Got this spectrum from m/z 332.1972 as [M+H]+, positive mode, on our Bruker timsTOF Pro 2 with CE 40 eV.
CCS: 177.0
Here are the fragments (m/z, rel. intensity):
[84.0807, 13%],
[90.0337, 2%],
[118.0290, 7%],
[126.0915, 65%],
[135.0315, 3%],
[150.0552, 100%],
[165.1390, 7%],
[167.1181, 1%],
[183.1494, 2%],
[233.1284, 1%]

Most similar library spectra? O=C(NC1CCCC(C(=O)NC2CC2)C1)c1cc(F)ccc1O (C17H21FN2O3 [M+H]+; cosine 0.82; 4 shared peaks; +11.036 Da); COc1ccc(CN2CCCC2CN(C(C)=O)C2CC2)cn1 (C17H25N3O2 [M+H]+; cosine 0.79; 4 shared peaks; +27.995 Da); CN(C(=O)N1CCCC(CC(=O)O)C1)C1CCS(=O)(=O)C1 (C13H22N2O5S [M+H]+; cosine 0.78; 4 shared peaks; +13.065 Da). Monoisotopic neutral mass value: 331.1896. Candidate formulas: C18H25N3O3 (+1.0 ppm), C16H30NO4P (-4.0 ppm), C18H28ClF2N (+6.3 ppm), C16H22FN7 (-6.5 ppm), C15H29N3O3S (-9.2 ppm); 24 CHNOPSFCl formulas within 10 ppm. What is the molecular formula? C18H25N3O3. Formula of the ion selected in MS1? C18H26N3O3+. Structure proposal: COc1cc(CC(=O)N2CCCC2CN(C(C)=O)C2CC2)ccn1. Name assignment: N-cyclopropyl-N-({1-[2-(2-methoxypyridin-4-yl)acetyl]pyrrolidin-2-yl}methyl)acetamide.
